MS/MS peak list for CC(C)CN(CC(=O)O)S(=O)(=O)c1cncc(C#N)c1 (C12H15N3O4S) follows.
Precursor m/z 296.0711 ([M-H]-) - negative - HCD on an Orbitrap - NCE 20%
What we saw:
DOMINANT [over 30%]:
166.9912 [C6H3N2O2S-]
INTERMEDIATE [5 to 30%]:
103.0297 [C6H3N2-] 64.9698 [HO2S-] 252.0807 [C11H14N3O2S-]
MINOR [up to 5%]:
296.0705 [C12H14N3O4S-] 238.0650 [C10H12N3O2S-] 188.1186
